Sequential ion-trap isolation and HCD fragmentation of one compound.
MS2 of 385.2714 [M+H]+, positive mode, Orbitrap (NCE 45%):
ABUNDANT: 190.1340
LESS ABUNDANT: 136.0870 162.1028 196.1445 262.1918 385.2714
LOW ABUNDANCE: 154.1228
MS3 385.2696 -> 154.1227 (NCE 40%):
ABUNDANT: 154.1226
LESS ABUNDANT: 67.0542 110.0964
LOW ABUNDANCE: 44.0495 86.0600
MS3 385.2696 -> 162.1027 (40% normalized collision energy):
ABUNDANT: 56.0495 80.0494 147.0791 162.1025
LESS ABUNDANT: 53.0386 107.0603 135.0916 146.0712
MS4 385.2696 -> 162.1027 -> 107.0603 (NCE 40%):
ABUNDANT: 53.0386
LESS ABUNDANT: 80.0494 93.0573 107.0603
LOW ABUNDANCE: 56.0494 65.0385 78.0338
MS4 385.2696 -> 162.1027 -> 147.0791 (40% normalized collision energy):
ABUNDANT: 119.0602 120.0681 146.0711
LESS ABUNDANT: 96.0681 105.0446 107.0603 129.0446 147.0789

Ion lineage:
C21H33N6O+ -(C12H21N3O)-> C9H12N3+ -(C3H5N)-> C6H7N2+
C21H33N6O+ -(C12H21N3O)-> C9H12N3+ -(CH3)-> C8H9N3+
Provide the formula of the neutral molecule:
C21H32N6O
Q: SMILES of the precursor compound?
CCc1cc(N2CCCC(Nc3cc(COC)nc(C(C)(C)C)n3)C2)ncn1
